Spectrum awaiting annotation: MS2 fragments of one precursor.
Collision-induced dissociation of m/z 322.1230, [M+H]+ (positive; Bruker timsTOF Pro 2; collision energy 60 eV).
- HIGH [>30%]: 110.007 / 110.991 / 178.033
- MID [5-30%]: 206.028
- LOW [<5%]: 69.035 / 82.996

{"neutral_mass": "321.1147", "fragments": "206.028 C10H8NO2S+; 178.033 C9H8NOS+; 82.996 C4H3S+", "formula": "C15H19N3O3S", "rdbe": "8", "smiles": "Cc1oc(-c2ccsc2)nc1CC(=O)NC(C)C(=O)N(C)C"}
